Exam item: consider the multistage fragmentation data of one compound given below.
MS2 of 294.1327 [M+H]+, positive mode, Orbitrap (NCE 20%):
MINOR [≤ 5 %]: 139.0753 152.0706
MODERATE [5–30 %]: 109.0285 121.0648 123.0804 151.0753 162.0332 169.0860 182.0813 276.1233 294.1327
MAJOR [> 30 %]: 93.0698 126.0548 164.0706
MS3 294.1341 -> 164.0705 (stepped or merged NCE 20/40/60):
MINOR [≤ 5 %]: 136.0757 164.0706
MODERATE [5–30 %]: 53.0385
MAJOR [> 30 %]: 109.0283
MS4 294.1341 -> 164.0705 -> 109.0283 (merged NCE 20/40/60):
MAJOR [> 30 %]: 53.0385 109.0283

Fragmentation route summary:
C15H20NO5+ -(C6H10O3)-> C9H10NO2+ -(C3H5N)-> C6H5O2+
FORMULA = C15H19NO5
SMILES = C1(C(=O)O)CC2(CC(NC(=O)c3cc(C)co3)CCO2)C1
